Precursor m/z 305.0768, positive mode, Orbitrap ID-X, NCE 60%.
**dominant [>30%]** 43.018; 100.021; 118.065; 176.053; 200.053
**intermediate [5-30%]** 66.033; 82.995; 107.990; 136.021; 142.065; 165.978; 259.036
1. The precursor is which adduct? [M+H]+
2. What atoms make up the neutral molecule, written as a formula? C15H16N2OS2
3. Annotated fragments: 259.036 C13H11N2S2+; 165.978 C7H4NS2+; 43.018 C2H3O+
4. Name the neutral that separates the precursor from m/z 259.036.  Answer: C2H6O
5. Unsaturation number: 9
6. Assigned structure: CCSc1nc(=S)n(-c2ccccc2)c(C)c1C(C)=O
